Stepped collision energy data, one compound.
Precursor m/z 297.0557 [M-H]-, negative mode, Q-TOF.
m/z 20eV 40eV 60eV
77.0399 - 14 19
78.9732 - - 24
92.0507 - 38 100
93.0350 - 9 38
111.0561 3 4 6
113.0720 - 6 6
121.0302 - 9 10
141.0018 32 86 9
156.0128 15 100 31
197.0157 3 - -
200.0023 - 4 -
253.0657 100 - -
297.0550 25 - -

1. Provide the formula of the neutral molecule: C12H14N2O5S
2. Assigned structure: O=C(CNS(=O)(=O)c1ccc(C(=O)O)cc1)NC1CC1
